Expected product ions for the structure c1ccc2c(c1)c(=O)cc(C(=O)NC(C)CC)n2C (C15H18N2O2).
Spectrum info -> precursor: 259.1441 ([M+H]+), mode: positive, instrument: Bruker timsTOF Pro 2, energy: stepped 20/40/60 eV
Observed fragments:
mass | abundance
----- | -----
77.038 | 8
89.039 | 7
91.054 | 5
116.050 | 10
117.057 | 17
130.065 | 6
144.045 | 27
146.060 | 6
160.076 | 50
171.056 | 16
203.082 | 29
259.145 | 100
CCS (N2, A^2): 161.3
